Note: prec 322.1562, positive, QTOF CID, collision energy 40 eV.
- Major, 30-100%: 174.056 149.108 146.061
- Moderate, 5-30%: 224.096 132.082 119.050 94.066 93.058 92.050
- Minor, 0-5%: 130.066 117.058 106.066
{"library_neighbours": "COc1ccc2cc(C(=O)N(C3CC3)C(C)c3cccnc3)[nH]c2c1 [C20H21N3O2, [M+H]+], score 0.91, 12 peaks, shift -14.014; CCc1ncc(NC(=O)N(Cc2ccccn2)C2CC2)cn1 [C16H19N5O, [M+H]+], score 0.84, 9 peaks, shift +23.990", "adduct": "[M+H]+", "formula": "C19H19N3O2", "smiles": "c1c(OC)ccc2cc(C(=O)N(Cc3cccnc3)C3CC3)[nH]c12"}
